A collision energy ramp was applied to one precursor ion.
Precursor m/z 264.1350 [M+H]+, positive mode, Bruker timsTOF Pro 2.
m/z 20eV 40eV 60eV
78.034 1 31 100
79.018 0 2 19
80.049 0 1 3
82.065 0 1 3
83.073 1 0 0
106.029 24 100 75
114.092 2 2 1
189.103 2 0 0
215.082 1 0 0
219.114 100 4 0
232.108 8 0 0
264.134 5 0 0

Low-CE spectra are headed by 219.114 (C12H15N2O2+); high-CE spectra are headed by 78.034 (C5H4N+).
FRAGMENTS	219.114 C12H15N2O2+; 106.029 C6H4NO+; 79.018 C5H3O+; 78.034 C5H4N+
FORMULA	C13H17N3O3
SMILES	c1cc(CN2CCCC2(COC)C(N)=O)oc1C#N
